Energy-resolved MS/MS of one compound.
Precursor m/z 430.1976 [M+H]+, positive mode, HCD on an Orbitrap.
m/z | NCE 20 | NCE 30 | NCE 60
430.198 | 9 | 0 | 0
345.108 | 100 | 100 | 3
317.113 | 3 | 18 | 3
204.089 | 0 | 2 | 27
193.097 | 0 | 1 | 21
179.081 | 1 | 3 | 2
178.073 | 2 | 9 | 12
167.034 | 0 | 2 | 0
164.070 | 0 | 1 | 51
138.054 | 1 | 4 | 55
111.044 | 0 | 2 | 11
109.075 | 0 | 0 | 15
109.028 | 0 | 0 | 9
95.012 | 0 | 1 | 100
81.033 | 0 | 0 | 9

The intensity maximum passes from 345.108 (C17H17N2O6+) at low energy to 95.012 (C5H3O2+) at high energy.
Q: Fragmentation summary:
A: 345.108 C17H17N2O6+; 317.113 C16H17N2O5+; 204.089 C11H12N2O2+; 193.097 C10H13N2O2+; 178.073 C9H10N2O2+; 164.070 C9H10NO2+; 138.054 C7H8NO2+; 111.044 C6H7O2+
Q: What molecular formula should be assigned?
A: C22H27N3O6
Q: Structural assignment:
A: O=C(COc1coc(CN2CCN(C(=O)c3ccco3)CC2)cc1=O)N1CCCCC1
